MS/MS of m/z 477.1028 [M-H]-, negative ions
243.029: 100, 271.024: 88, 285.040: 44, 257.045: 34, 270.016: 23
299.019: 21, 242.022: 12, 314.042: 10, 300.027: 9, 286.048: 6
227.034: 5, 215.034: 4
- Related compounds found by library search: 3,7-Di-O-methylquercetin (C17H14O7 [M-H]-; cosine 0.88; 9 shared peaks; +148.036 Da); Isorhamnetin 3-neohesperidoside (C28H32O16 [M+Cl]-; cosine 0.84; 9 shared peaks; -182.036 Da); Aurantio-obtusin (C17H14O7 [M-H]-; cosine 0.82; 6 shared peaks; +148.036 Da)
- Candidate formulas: C14H26Cl2F5N4O2P (+2.1 ppm), C22H22O12 (-2.2 ppm), C17H26Cl2F2N2O7 (+3.3 ppm), C21H23ClN4O5S (+4.8 ppm); 220 CHNOPSFCl formulas within 5 ppm
- Neutral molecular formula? C22H22O12
- What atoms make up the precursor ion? C22H21O12-
- Assign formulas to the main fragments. 314.042 C16H10O7-; 300.027 C15H8O7-; 299.019 C15H7O7-; 286.048 C15H10O6-; 285.040 C15H9O6-; 271.024 C14H7O6-; 270.016 C14H6O6-; 257.045 C14H9O5-
- Degrees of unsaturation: 12
- Class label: Flavonoids / Flavonoid glycosides
- Pathway/superclass/class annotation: Shikimates and Phenylpropanoids; Flavonoids
- Annotation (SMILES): COc1cc(-c2oc3cc(O)cc(O)c3c(=O)c2OC2OC(CO)C(O)C(O)C2O)ccc1O
- What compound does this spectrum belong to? isorhamnetin-3-O-glucoside
- Where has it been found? Ginkgo biloba, Brassica rapa and others
- Instrument: Orbitrap ID-X
- Which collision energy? 60% (normalized)
